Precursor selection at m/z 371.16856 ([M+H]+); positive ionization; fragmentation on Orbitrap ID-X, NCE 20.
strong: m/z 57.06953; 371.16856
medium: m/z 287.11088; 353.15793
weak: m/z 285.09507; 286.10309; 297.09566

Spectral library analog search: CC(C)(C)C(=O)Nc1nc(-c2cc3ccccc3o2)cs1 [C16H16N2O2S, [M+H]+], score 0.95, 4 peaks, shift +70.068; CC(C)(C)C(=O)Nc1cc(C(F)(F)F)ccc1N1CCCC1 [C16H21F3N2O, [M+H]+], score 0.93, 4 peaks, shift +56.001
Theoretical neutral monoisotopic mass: 370.1617
Composition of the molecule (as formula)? C17H21F3N4O2
List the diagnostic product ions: 57.06953 = butyl cation
Structure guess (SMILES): CN(C)c1ccc(NC(=O)C(C)(C)C)c(Cc2nnc(C(F)(F)F)o2)c1
